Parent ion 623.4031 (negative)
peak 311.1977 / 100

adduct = [2M-H]-
formula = C16H28N2O4
fragments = 311.1977 C16H27N2O4-
rdbe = 4
instrument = Bruker timsTOF Pro 2
collision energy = 20 eV
ccs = 251.1
